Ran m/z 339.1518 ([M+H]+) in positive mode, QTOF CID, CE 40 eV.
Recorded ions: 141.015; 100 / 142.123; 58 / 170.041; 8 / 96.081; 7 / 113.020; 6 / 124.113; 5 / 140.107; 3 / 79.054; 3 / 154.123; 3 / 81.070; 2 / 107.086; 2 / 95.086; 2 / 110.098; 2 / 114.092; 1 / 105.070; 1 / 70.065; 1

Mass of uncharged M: 338.1442
Any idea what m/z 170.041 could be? C8H6F2NO+
Which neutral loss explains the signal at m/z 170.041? C9H15NO2
Deduce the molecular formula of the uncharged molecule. C17H20F2N2O3
Resolved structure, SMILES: O=C(NCC(=O)N1CCCC2COCCC21)c1cc(F)cc(F)c1
